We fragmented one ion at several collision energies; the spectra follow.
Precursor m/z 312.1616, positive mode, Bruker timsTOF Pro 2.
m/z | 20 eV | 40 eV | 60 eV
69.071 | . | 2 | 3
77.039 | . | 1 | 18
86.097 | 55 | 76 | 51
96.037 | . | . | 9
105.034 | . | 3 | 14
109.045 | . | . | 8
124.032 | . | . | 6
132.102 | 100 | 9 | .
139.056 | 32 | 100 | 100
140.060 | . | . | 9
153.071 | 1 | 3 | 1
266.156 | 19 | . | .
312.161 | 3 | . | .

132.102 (C6H14NO2+) dominates at low energy and 139.056 (C8H8FO+) at high energy.
Adduct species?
[M+H]+
Assigned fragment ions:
266.156 C15H21FNO2+, 139.056 C8H8FO+, 132.102 C6H14NO2+, 86.097 C5H12N+, 77.039 C6H5+
Elemental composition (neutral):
C16H22FNO4
Structure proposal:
CC(C)C(C)(NC(=O)CCc1ccc(OC)c(F)c1)C(=O)O
